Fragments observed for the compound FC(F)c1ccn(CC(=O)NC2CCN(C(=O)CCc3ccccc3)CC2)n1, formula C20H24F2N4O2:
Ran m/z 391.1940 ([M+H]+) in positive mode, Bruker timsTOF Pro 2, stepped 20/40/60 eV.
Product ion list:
strong (>30%): 391.1949 [C20H25F2N4O2+] 371.1880 [C20H24FN4O2+] 351.1824 [C20H23N4O2+] 259.1371 [C11H17F2N4O+] 219.1245 [C11H15N4O+] 105.0704 [C8H9+] 84.0809 [C5H10N+] 82.0652 [C5H8N+]
medium (5-30%): 270.1244 131.0421 [C5H5F2N2+] 91.0545 [C7H7+]
CCS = 185.5
